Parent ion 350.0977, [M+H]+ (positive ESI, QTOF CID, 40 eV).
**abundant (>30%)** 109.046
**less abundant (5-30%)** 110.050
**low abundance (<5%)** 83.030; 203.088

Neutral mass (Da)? 349.0896
Chemical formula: C16H16FN3O3S
Structure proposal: Cc1cc(S(=O)(=O)Nc2ccnn2Cc2ccc(F)cc2)c(C)o1
